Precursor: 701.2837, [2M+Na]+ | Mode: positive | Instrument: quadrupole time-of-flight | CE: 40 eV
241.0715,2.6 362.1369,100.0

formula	C20H21NO4
fragments	362.1369 C20H21NNaO4+
